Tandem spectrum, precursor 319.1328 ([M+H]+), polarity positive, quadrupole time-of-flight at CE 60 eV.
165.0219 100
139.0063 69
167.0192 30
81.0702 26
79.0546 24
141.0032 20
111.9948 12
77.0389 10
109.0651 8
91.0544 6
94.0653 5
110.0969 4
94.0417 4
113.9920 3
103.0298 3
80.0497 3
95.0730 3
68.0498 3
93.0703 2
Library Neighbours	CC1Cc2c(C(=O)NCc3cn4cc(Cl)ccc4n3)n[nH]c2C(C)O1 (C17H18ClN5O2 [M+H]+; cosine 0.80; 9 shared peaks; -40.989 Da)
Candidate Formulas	C13H22N2O5S (+1.8 ppm), C14H18N6OS (-2.4 ppm), C16H19ClN4O (+2.5 ppm), C8H17F3N6O4 (-2.6 ppm), C14H23FN2OS2 (+6.1 ppm); 55 CHNOPSFCl formulas within 10 ppm
Formula	C16H19ClN4O
Precursor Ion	C16H20ClN4O+
Fragments	165.0219 C8H6ClN2+, 110.0969 C7H12N+, 109.0651 C7H9O+, 94.0653 C6H8N+, 91.0544 C7H7+, 81.0702 C6H9+, 79.0546 C6H7+, 77.0389 C6H5+
Groups	amide, secondary amine, pyridine, piperidine, imidazole, aryl chloride
Smiles	O=C(NCc1cn2cc(Cl)ccc2n1)C1CC12CCNCC2
